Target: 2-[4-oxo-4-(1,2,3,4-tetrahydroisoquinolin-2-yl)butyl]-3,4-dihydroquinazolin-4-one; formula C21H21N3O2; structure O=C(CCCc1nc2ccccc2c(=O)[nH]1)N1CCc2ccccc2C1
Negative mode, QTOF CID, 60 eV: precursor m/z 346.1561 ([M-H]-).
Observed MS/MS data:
117.045 [2.5] <C7H5N2->
141.045 [6.2] <C9H5N2->
159.056 [100.0] <C9H7N2O->
171.056 [5.7] <C10H7N2O->
